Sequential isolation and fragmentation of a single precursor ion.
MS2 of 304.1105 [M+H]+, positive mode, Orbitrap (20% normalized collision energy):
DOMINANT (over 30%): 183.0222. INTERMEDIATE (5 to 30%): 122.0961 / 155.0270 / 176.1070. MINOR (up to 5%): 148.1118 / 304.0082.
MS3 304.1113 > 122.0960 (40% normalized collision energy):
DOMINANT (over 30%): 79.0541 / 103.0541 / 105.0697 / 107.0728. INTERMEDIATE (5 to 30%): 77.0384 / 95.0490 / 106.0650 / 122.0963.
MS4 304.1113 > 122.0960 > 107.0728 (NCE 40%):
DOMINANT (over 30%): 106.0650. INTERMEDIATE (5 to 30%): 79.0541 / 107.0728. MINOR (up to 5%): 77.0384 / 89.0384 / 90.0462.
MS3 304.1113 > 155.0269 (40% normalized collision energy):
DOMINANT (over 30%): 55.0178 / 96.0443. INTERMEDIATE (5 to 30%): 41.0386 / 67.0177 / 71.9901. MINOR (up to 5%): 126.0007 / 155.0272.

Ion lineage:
C15H18N3O2S+ -(C7H6N2O2S)-> C8H12N+ -(CH3)-> C7H9N+
C15H18N3O2S+ -(C9H11NO)-> C6H7N2OS+
1. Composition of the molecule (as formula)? C15H17N3O2S
2. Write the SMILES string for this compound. Cc1ccc(C)c(NC(=O)CSc2nc(=O)cc(C)[nH]2)c1
